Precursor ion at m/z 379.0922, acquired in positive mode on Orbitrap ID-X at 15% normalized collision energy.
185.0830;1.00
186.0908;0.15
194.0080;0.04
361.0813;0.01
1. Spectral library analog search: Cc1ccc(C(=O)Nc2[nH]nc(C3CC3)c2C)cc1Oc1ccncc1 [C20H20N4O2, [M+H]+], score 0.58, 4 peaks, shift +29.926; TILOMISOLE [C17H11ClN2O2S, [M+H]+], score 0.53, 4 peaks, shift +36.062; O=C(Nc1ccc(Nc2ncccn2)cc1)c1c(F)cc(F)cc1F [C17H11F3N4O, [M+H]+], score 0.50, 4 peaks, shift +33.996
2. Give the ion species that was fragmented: [M+H]+
3. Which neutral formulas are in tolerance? C20H14N2O6 (-0.7 ppm), C16H11ClN10 (-2.0 ppm), C18H14ClF3N4 (-2.6 ppm), C21H18N2OS2 (-3.0 ppm), C15H17F3N2O4S (-3.1 ppm); 83 CHNOPSFCl formulas within 5 ppm
4. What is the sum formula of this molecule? C20H14N2O6
5. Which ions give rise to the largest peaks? 194.0080 C8H4NO5+; 186.0908 C12H12NO+; 185.0830 C12H11NO+
6. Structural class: Anilides
7. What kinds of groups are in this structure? carboxylic acid, amide, nitro, benzene ring
8. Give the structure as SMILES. O=C(Nc1ccc(Oc2ccccc2)cc1)c1cccc([N+](=O)[O-])c1C(=O)O
